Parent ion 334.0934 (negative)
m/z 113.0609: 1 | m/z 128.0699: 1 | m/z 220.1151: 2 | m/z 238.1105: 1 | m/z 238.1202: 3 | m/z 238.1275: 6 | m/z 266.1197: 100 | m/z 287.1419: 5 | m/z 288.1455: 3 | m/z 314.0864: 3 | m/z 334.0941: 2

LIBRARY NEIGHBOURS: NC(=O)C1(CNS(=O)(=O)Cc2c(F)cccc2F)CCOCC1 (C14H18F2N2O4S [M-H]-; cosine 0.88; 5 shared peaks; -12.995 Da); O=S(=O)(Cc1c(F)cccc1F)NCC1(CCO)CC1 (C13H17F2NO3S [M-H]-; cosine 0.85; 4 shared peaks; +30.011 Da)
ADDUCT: [M-H]-
FORMULA: C14H19F2NO4S
FRAGMENTS: 314.0864 C14H17FNO4S-
GROUPS: alcohol, sulfonamide, benzene ring, aryl fluoride
SMILES: O=S(=O)(Cc1c(F)cccc1F)NCC1(CO)CCOCC1
INSTRUMENT: Bruker timsTOF Pro 2
COLLISION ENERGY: 20 eV
CCS: 180.1
